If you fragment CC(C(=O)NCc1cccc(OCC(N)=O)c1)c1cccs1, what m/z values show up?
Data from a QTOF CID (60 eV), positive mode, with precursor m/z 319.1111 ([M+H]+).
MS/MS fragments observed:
BEGIN PEAKS
- 77.039 | 34
- 79.055 | 15
- 85.011 | 3
- 89.039 | 3
- 91.054 | 6
- 107.050 | 100
- 111.027 | 12
- 164.072 | 2
END PEAKS
CCS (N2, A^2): 167.1
